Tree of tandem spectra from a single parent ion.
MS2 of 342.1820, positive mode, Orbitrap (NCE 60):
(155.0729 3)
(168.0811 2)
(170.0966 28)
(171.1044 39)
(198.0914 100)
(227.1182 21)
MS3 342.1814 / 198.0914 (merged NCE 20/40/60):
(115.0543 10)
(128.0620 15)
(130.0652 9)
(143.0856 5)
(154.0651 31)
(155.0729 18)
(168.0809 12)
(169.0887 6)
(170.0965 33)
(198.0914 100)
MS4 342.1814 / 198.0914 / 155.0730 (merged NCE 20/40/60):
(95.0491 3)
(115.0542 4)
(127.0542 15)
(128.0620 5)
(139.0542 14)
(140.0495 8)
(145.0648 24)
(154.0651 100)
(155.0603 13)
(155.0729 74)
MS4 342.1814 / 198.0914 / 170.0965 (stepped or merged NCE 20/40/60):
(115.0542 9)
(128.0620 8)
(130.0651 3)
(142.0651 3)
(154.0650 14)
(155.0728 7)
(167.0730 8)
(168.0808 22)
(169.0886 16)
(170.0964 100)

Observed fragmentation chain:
C19H24N3O3+, minus C6H12N2O2 gives C13H12NO+, minus C2H3O gives C11H9N+
C19H24N3O3+, minus C6H12N2O2 gives C13H12NO+, minus CO gives C12H12N+
Q: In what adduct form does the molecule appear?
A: [M+H]+
Q: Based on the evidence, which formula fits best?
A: C19H23N3O3
Q: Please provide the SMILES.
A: CCc1nc2ccccc2c(C(=O)NCC(=O)N2CCOCC2)c1C
